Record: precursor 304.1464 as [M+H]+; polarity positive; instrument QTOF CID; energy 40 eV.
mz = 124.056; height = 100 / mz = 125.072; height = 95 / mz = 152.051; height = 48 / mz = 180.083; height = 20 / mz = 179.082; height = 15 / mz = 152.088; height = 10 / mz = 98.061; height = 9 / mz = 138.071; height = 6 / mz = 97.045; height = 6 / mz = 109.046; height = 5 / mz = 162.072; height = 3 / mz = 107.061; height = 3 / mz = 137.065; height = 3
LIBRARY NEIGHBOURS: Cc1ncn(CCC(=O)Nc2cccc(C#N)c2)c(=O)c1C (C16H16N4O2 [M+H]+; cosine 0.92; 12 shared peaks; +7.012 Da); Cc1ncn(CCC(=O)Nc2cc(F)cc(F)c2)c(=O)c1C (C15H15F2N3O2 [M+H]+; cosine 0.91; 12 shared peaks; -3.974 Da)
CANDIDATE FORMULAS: C16H18FN3O2 (+2.7 ppm), C13H22ClF4N (+4.7 ppm), C11H19ClFN7 (+5.5 ppm), C11H24F2NO4P (-6.5 ppm); 27 CHNOPSFCl formulas within 10 ppm
FORMULA: C16H18FN3O2
RDBE: 9
GROUPS: amide; benzene ring; pyrimidine; aryl fluoride
SMILES: Cc1ccc(NC(=O)CCn2cnc(C)c(C)c2=O)cc1F
NAME: 3-(4,5-dimethyl-6-oxo-1,6-dihydropyrimidin-1-yl)-N-(3-fluoro-4-methylphenyl)propanamide
